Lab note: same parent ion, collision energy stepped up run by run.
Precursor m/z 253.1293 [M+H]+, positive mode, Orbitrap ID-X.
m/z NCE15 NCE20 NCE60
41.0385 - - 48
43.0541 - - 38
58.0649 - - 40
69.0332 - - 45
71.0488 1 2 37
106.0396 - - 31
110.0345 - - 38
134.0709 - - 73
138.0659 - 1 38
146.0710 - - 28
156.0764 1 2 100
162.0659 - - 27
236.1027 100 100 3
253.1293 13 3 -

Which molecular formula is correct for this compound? C11H16N4O3. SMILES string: CCn1cc(NC(=O)C2CCOC2)c(C(N)=O)n1.
